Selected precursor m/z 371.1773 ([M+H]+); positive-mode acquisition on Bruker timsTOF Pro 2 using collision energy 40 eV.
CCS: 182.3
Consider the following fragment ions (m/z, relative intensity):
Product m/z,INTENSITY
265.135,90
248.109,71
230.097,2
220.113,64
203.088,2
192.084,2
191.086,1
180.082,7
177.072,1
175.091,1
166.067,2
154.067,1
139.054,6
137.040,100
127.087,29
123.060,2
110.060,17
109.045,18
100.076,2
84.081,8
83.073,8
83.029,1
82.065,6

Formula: C21H23FN2O3
Smiles: NC(=O)C1CCCN(Cc2cc(F)cc3c2OC(c2ccccc2)OC3)C1
